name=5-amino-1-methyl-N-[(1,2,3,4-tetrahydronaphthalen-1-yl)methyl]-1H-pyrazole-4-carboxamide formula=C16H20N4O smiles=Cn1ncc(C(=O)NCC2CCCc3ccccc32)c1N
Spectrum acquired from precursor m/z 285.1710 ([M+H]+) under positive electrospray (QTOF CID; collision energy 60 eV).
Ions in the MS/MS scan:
# WEAK [<5%]
107.0248 [C5H3N2O+]
# MEDIUM [5-30%]
77.0391 [C6H5+],81.0455 [C4H5N2+],82.0299 [C4H4NO+],83.0481 [C5H7O+],96.0560 [C4H6N3+],98.0717 [C4H8N3+],103.0549 [C8H7+],127.0551 [C10H7+],143.0856 [C11H11+],145.1014 [C11H13+]
# STRONG [>30%]
91.0549 [C7H7+],97.0642 [C6H9O+],105.0705 [C8H9+],115.0546 [C9H7+],117.0705 [C9H9+],124.0512 [C5H6N3O+],128.0628 [C10H8+],129.0702 [C10H9+],130.0783 [C10H10+]
Ion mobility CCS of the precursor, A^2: 171.3
